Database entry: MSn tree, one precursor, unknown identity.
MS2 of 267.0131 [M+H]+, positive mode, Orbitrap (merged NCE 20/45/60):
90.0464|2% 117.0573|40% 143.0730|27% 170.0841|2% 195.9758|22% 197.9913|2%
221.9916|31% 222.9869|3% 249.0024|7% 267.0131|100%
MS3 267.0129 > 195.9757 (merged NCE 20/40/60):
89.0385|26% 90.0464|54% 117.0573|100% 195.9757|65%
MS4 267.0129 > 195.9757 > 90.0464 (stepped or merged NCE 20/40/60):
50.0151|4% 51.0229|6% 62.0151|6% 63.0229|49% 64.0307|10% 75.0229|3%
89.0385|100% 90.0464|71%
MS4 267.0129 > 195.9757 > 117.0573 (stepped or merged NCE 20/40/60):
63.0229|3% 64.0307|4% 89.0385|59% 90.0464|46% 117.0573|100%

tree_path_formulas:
C11H12BrN2O+ -(C3H5NO)-> C8H7BrN+ -(Br)-> C8H7N+
Question: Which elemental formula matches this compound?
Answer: C11H11BrN2O
Question: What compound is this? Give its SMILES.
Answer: CC1=NC(C)C(=O)Nc2cc(Br)ccc21
